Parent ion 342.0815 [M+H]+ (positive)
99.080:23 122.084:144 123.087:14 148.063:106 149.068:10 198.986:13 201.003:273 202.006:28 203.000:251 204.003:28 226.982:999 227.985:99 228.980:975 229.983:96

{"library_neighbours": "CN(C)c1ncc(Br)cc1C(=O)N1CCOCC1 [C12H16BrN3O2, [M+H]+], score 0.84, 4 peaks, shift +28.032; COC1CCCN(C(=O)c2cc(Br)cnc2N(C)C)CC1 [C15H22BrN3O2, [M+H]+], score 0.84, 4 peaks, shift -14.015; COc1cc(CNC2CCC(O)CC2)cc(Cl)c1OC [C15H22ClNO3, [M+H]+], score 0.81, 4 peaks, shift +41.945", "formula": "C14H20BrN3O2", "precursor_ion": "C14H21BrN3O2+", "smiles": "Cc1ncc(NC(=O)NC2(C)CCCOC2)c(C)c1Br", "instrument": "Bruker timsTOF Pro 2", "collision_energy": "40 eV", "ccs": "172.4"}
